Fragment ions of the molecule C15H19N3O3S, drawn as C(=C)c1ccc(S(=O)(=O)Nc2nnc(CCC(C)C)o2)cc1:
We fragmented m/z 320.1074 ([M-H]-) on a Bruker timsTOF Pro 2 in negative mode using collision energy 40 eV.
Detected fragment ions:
STRONG (over 30%): [207.0236]
MEDIUM (5 to 30%): [103.0559, 119.0503, 143.0615, 167.0174]
WEAK (up to 5%): [103.9690]
Collision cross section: 179.1
